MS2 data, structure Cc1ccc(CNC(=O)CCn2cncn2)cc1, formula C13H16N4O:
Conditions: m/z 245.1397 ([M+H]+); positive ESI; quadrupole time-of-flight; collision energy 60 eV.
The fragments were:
30-100%: m/z 77.0389 [C6H5+] / 79.0545 [C6H7+] / 103.0546 [C8H7+] / 105.0703 [C8H9+]
CCS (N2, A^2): 154.2
